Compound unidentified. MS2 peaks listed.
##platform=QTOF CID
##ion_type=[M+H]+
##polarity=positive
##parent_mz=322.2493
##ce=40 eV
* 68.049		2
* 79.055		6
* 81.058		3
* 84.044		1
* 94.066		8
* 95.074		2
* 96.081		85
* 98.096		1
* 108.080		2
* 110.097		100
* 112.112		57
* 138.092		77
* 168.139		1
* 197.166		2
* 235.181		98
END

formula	C18H31N3O2
smiles	CC(C)(C)c1cnc(CN2CCC(CN3CCOCC3)CC2)o1
